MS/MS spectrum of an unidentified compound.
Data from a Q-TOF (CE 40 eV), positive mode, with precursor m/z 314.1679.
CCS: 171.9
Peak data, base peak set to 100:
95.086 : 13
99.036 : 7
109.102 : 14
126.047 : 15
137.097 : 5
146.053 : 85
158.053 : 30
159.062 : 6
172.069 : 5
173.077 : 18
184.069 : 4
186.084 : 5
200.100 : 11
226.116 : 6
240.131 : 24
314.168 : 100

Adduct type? [M+H]+. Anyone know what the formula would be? C15H21F2N3O2. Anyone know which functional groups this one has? ester; methoxy; piperidine; pyrimidine. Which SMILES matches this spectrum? COC(=O)CC1CCC(C)(C)CN1c1cc(C(F)F)ncn1.
